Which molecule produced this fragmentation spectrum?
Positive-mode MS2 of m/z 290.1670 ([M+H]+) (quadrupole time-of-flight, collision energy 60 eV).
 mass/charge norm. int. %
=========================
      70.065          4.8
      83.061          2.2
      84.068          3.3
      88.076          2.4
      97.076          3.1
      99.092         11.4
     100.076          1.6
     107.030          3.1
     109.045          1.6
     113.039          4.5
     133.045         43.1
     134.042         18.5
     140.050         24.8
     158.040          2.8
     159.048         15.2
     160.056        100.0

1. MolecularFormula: C16H20FN3O
2. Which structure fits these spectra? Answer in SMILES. OCCN1CCN(Cc2cc(F)cc3cccnc23)CC1
